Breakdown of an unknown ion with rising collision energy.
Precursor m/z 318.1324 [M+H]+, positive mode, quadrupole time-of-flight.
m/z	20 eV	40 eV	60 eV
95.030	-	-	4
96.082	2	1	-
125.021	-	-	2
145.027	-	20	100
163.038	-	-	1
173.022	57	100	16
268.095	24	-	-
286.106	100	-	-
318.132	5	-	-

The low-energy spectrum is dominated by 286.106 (C14H15F3NO2+), the high-energy spectrum by 145.027 (C7H4F3+).
Formula: C15H18F3NO3
Smiles: O=C(c1cccc(C(F)(F)F)c1)N1CCC(CO)(OC)CC1
